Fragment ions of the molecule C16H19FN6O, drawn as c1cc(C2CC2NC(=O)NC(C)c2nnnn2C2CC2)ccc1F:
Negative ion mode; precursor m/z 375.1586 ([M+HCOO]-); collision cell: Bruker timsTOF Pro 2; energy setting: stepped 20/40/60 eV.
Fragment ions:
**strong (30-100%)** 150.068 / 329.153
**medium (5-30%)** 81.046 / 178.073
**weak (0-5%)** 148.057 / 176.052 / 219.095 / 286.137
